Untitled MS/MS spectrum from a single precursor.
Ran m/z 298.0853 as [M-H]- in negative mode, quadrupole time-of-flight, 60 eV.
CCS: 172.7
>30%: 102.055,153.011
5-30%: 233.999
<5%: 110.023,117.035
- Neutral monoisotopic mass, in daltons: 299.0924
- Give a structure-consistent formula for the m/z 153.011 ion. C8H6ClO-
- From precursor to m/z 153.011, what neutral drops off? C6H11NO3
- Assigned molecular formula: C14H18ClNO4
- DBE: 6
- Proposed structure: COc1ccc(CCC(=O)N(C)C(C)C(=O)O)cc1Cl
